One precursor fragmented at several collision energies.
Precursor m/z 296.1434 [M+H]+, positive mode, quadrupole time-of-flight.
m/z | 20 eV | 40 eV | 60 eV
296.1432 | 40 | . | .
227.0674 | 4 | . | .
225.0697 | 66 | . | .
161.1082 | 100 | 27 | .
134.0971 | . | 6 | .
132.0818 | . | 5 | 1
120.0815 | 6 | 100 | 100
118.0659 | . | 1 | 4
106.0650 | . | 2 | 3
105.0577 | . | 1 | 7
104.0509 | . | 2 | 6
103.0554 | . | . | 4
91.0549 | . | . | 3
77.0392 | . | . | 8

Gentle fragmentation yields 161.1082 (C10H13N2+) as the main ion, while stronger fragmentation makes 120.0815 (C8H10N+) the main ion.
Q: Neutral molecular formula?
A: C14H21N3O2S
Q: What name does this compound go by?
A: 1-phenyl-4-(pyrrolidine-1-sulfonyl)piperazine
Q: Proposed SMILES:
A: C1CCN(S(=O)(=O)N2CCN(c3ccccc3)CC2)C1
